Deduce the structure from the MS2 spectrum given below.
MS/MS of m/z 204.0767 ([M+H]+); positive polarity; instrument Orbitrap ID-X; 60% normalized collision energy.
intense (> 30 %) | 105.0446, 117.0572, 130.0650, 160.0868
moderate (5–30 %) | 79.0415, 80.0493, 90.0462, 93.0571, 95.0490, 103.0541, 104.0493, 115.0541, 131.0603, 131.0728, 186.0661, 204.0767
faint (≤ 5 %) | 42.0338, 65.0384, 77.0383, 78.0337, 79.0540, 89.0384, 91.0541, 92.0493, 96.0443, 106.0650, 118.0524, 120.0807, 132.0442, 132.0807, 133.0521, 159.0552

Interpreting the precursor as [M+H]+ gives M = 204.0767 - 1.0073, i.e. 203.0694 Da.
We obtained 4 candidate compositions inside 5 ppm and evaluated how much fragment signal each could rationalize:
C10H9N3O2 -0.3 ppm, 100%
C5H10ClN7 +4.0 ppm, 5%
C5H12F3N3S -4.8 ppm, 10%
m/z 160.0868 -> C9H10N3+ (from C10H9N3O2); no match within C5H12F3N3S.
Assigned: C10H9N3O2; ppm error -0.3; rings + double bonds 8.
What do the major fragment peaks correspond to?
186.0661 C10H8N3O+, loss of water (H2O)
160.0868 C9H10N3+, loss of carbon dioxide (CO2)
80.0493 C5H6N+, loss of C5H4N2O2
79.0415 C5H5N+, loss of C5H5N2O2
78.0337 C5H4N+, loss of C5H6N2O2
Structural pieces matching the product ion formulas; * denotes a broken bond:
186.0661 *C(=O)c1cn(C)nc1-c1ccncc1
160.0868 *c1cn(C)nc1-c1ccncc1
80.0493 *c1ccncc1
79.0415 *c1ccncc1
With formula C10H9N3O2, the structure that explains the spectrum is Cn1cc(C(=O)O)c(-c2ccncc2)n1.
